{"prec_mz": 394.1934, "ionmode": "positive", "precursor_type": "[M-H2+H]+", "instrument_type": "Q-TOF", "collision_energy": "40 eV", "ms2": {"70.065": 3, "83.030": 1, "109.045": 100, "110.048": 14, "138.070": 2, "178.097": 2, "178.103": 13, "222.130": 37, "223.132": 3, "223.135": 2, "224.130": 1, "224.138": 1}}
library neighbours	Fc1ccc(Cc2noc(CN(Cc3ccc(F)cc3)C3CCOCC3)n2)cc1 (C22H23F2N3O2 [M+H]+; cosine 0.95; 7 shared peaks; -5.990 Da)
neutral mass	395.2009
candidate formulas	C23H26FN3O2 (+2.2 ppm), C18H32F2NO4P (-4.9 ppm), C13H30FN9S2 (-8.1 ppm); 64 CHNOPSFCl formulas within 10 ppm
formula	C23H26FN3O2
fragments	222.130 C13H17FNO+; 178.103 C11H13FN+; 109.045 C7H6F+; 70.065 C4H8N+
smiles	Cc1ccccc1Cc1noc(CN(Cc2ccc(F)cc2)C2CCOCC2)n1
